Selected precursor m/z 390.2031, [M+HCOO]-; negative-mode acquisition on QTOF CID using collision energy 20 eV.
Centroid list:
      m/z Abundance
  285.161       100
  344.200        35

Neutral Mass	345.2052
Precursor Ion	C20H28N3O5-
Fragments	344.200 C19H26N3O3-, 285.161 C17H21N2O2-
Neutral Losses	CH2O2 (formic acid from the adduct) to 344.200
Formula	C19H27N3O3
Rdbe	8
Groups	amide, alcohol, tertiary amine, benzene ring, piperidine, pyrrolidine
Smiles	NC(=O)CC1(O)CCCN(C(=O)c2cccc(CN3CCCC3)c2)C1
Name	2-(3-hydroxy-1-{3-[(pyrrolidin-1-yl)methyl]benzoyl}piperidin-3-yl)acetamide
